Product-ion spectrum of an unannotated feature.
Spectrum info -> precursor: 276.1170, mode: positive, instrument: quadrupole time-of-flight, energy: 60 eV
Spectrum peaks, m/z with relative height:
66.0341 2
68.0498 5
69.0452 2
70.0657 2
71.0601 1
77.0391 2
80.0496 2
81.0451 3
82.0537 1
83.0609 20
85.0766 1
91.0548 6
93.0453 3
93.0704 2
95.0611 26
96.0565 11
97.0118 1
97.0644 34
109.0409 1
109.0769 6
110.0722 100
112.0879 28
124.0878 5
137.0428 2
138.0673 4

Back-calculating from [M+H]+, 276.1170 - 1.0073 yields a neutral mass of 275.1097 Da.
26 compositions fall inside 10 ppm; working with C14H17N3OS (+1.8 ppm; RDBE 8).
Fragment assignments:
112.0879 C5H10N3+, loss of C9H8OS
110.0722 C5H8N3+, loss of C9H10OS
96.0565 C4H6N3+, loss of C10H12OS
95.0611 C5H7N2+, loss of C9H11NOS
83.0609 C4H7N2+, loss of C10H11NOS
Product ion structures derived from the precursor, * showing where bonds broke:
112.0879 *Nc1cc(C)nn1C
110.0722 *Nc1cc(C)nn1C
95.0611 *c1cc(C)nn1C
The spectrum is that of N-(1,3-dimethyl-1H-pyrazol-5-yl)-2-[(2-methylphenyl)sulfanyl]acetamide, C14H17N3OS, SMILES Cc1cc(NC(=O)CSc2ccccc2C)n(C)n1.
